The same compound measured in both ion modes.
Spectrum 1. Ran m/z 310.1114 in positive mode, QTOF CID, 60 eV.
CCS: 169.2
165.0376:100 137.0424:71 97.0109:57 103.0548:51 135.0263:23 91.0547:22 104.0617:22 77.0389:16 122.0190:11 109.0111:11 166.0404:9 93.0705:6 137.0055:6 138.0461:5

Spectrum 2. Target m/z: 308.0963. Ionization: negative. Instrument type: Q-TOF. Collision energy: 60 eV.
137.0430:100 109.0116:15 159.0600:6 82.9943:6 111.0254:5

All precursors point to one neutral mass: 309.1041 from 310.1114 as [M+H]+, 309.1036 from 308.0963 as [M-H]-.
- State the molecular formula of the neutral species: C15H19NO4S
- Peak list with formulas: from the [M+H]+ precursor, 165.0376 C9H9OS+; 137.0424 C8H9S+; 135.0263 C8H7S+; 122.0190 C7H6S+; 97.0109 C5H5S+
- State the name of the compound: 2-[4-(4,5,6,7-tetrahydro-1-benzothiophene-3-carbonyl)morpholin-2-yl]acetic acid
- Annotation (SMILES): s1cc(C(=O)N2CCOC(CC(=O)O)C2)c2c1CCCC2
